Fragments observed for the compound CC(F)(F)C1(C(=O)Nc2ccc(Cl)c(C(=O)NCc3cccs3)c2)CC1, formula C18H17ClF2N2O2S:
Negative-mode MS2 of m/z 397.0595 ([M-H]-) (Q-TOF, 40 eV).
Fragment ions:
357.048 100% = C18H14ClN2O2S-, 291.000 83% = C13H8ClN2O2S-, 151.991 43% = C7H3ClNO-, 377.055 35% = C18H15ClFN2O2S-, 218.037 6% = C12H9ClNO-, 265.024 5%, 138.003 5%, 202.034 4%, 110.007 4% = C5H4NS-, 182.062 4%, 137.999 3%, 315.038 3%
Collision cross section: 195.7
